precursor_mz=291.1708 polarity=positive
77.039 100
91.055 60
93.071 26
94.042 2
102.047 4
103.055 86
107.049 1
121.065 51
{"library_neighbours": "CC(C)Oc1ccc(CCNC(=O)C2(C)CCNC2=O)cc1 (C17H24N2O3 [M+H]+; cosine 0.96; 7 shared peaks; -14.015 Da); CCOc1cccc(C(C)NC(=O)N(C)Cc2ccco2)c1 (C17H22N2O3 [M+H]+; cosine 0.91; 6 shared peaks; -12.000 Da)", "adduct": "[M+H]+", "formula": "C16H22N2O3", "fragments": "103.055 C8H7+, 91.055 C7H7+, 77.039 C6H5+", "groups": "amide; lactam; benzene ring", "name": "2-oxo-N-{2-[4-(propan-2-yloxy)phenyl]ethyl}pyrrolidine-3-carboxamide", "smiles": "CC(C)Oc1ccc(CCNC(=O)C2CCNC2=O)cc1", "instrument": "Bruker timsTOF Pro 2", "collision_energy": "60 eV", "ccs": "172.0"}
